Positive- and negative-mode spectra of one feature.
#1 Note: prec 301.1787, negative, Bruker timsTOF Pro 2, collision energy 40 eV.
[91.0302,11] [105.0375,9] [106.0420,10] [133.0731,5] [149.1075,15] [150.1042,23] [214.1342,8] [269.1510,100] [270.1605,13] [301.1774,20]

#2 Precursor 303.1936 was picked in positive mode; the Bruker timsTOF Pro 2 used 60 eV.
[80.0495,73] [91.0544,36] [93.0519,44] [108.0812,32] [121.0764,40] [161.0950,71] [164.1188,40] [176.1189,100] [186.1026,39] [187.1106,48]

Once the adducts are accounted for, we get 302.1860 from 301.1787 as [M-H]-; 302.1863 from 303.1936 as [M+H]+.
formula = C15H22N6O
fragments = from the [M-H]- precursor, 270.1605 C14H18N6-, 269.1510 C14H17N6-, 150.1042 C8H12N3-, 149.1075 C9H13N2-, 91.0302 C5H3N2-
smiles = CCc1cc(CC)nc(N2CC(OC)C(c3c[nH]nn3)C2)n1
